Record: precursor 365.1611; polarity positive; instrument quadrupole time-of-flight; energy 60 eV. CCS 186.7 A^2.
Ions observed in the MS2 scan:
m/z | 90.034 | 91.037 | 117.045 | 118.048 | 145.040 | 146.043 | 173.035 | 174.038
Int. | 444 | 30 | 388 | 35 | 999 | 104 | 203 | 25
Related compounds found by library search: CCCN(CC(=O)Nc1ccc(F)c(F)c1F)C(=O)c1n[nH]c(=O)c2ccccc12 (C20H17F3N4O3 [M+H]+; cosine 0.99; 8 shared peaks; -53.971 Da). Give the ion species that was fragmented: [M+H]+. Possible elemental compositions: C20H20N4O3 (+0.8 ppm), C13H26ClN6O2P (-1.4 ppm), C15H23F3N4OS (-1.8 ppm); 81 CHNOPSFCl formulas within 10 ppm. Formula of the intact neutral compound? C20H20N4O3. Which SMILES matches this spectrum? Cc1ccc(C)c(NC(=O)CN(C)C(=O)c2n[nH]c(=O)c3ccccc23)c1.
